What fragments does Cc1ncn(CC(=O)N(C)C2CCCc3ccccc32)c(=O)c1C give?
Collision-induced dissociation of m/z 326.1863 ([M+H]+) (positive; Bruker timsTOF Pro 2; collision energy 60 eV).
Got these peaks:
#M/Z;Intensity;Annotation
91.0548;1.00;C7H7+
98.0607;0.16;C5H8NO+
115.0547;0.17;C9H7+
116.0625;0.23;C9H8+
125.0715;0.60;C6H9N2O+
128.0627;0.17;C10H8+
129.0701;0.19;C10H9+
131.0860;0.68;C10H11+
Ion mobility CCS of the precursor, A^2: 183.5
